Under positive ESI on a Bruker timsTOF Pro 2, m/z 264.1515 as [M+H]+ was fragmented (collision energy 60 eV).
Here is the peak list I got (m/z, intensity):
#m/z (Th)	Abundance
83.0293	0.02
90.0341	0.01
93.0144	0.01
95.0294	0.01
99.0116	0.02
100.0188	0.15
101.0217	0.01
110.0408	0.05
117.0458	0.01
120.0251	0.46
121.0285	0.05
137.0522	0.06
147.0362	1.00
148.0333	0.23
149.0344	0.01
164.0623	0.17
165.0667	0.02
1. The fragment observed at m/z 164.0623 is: C8H7FN3+
2. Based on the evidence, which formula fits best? C14H18FN3O
3. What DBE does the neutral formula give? 7
4. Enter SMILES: CC(C)C(CCO)Nc1ncnc2ccc(F)cc12
